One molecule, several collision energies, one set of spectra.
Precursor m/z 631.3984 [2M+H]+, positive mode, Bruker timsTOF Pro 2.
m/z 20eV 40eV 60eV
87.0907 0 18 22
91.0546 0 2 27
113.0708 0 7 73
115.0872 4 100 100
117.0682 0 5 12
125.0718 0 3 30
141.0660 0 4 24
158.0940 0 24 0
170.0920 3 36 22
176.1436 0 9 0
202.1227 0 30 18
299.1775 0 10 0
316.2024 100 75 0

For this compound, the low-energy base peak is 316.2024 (C18H26N3O2+) and the high-energy base peak is 115.0872 (C5H11N2O+).
Determine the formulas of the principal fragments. 316.2024 C18H26N3O2+, 202.1227 C13H16NO+, 170.0920 C7H12N3O2+, 158.0940 C6H12N3O2+, 141.0660 C6H9N2O2+, 125.0718 C6H9N2O+, 115.0872 C5H11N2O+, 113.0708 C5H9N2O+. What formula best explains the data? C18H25N3O2. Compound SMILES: O=C1CN(C(=O)NCCC2CC2Cc2ccccc2)CCCN1. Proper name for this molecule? rac-N-{2-[(1R,2R)-2-benzylcyclopropyl]ethyl}-3-oxo-1,4-diazepane-1-carboxamide.
